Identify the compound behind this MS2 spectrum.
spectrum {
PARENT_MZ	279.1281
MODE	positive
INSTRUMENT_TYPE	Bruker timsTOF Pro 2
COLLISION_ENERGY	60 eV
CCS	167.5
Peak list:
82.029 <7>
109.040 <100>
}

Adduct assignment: [M+H]+. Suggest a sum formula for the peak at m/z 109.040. C5H5N2O+. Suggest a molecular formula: C13H18N4OS. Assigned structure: Cc1nn(C(C)C)cc1C(=O)N(C)Cc1nccs1.
